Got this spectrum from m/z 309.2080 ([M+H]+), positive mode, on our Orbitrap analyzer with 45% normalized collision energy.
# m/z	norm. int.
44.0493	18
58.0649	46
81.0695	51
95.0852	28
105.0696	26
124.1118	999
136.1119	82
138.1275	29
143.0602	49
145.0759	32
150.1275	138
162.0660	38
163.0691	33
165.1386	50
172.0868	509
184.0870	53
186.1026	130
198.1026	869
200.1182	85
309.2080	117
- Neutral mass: 308.2001
- Formulas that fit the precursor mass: C19H24N4 (+2.0 ppm), C9H22F2N10 (+3.3 ppm), C15H32O4S (-4.6 ppm); 8 CHNOPSFCl formulas within 5 ppm
- Determine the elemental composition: C19H24N4
- Which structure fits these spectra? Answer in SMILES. c12ccccc1c(C)nnc2N1CC(N2CC3CCCC3C2)C1
